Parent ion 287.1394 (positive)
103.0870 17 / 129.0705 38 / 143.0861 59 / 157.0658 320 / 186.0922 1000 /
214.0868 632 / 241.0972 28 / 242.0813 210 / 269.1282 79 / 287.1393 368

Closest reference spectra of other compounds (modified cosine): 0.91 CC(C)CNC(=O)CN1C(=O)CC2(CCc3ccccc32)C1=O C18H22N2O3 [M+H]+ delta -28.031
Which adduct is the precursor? [M+H]+
Formula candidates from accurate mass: C16H18N2O3 (+1.3 ppm), C11H21F3N2OS (-1.9 ppm), C8H22N4O5S (+3.6 ppm); 32 CHNOPSFCl formulas within 10 ppm
So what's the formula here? C16H18N2O3
Peak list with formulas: 214.0868 C13H12NO2+; 186.0922 C12H12NO+; 157.0658 C11H9O+
RDB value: 9
Predicted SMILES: CCNC(=O)CN1C(=O)CC2(CCc3ccccc32)C1=O
Instrument: Bruker timsTOF Pro 2
Collision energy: 20 eV
CCS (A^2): 167.4
